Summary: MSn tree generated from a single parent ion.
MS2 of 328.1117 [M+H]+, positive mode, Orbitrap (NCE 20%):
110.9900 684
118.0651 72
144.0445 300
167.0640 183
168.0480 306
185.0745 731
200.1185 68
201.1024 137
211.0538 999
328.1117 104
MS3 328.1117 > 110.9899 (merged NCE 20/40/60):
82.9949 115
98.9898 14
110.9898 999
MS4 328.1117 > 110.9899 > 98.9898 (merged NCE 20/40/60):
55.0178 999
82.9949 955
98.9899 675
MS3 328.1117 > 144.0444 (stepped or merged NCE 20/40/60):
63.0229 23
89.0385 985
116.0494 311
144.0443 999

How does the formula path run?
C17H18N3O2S+ -(C12H15N3O)-> C5H3OS+ -(C)-> C4H3OS+
C17H18N3O2S+ -(C8H12N2OS)-> C9H6NO+
formula: C17H17N3O2S
class: Indoles and derivatives / Indolecarboxylic acids and derivatives
smiles: O=C(NCCCNC(=O)c1cccs1)c1cc2ccccc2[nH]1
